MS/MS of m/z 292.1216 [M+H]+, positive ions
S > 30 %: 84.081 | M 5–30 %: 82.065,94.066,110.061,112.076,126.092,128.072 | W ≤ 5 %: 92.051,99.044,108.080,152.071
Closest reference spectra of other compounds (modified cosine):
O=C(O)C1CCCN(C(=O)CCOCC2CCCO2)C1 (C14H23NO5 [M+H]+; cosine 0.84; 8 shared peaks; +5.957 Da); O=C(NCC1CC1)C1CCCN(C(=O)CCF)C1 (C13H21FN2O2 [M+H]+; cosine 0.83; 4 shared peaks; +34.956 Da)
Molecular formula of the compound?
C12H21NO5S
Peak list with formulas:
126.092 C7H12NO+; 112.076 C6H10NO+; 94.066 C6H8N+; 84.081 C5H10N+; 82.065 C5H8N+
List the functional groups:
carboxylic acid, amide, sulfone, piperidine
SMILES:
CC(C)CS(=O)(=O)CC(=O)N1CCCC(C(=O)O)C1
Which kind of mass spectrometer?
Bruker timsTOF Pro 2
Collision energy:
60 eV
Collision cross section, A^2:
162.2
